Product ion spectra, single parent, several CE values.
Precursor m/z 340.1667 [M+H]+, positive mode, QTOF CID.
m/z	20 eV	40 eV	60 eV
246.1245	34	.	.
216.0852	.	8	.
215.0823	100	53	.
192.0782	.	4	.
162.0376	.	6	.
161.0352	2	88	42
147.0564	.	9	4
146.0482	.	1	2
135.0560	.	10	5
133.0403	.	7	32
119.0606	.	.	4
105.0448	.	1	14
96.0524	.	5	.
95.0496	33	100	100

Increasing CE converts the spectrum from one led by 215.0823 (C12H11N2O2+) to one led by 95.0496 (C6H7O+).
Question: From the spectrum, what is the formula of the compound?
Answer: C19H21N3O3
Question: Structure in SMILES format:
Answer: Cc1ccc(CN(C)C(=O)c2ccc3c(c2)[nH]c(=O)n3CC2CC2)o1
